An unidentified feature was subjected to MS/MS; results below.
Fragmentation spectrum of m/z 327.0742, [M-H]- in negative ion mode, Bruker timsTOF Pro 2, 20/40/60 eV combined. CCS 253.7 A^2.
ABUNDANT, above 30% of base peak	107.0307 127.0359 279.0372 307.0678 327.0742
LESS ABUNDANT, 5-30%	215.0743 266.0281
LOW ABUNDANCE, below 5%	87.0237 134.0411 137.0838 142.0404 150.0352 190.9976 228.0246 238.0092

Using [M-H]-, the arithmetic 327.0742 + 1.0073 gives 328.0815 Da for M.
81 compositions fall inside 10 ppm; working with C13H14F2N4O2S (+2.8 ppm; RDBE 8).
The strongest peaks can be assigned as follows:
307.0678 C13H12FN4O2S-, loss of hydrogen fluoride (FH)
279.0372 C11H8FN4O2S-, loss of C2H5F
266.0281 C10H7FN4O2S-, loss of C3H6F
127.0359 C7H5F2-, loss of C6H8N4O2S
107.0307 C7H4F-, loss of C6H9FN4O2S
Fragment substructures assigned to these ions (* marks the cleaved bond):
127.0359 *c1cc(C)c(F)cc1F
These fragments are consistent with 2,4-difluoro-5-methyl-N-{5H,6H,7H,8H-[1,2,4]triazolo[1,5-a]pyridin-2-yl}benzene-1-sulfonamide, C13H14F2N4O2S (Cc1cc(S(=O)(=O)Nc2nc3n(n2)CCCC3)c(F)cc1F).
